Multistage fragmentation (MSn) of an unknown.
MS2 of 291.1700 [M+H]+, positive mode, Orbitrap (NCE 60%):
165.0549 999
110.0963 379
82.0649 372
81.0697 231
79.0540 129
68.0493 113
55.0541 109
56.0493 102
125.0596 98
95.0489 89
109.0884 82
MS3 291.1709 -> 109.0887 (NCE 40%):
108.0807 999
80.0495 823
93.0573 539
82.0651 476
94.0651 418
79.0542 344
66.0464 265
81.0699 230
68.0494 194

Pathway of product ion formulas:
C16H23N2O3+ -(C9H12NO3)-> C7H11N+
{"formula": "C16H22N2O3", "name": "(S)-2,5-dimethoxy-N-(quinuclidin-3-yl)benzamide", "smiles": "COc1ccc(OC)c(C(=O)NC2CN3CCC2CC3)c1"}
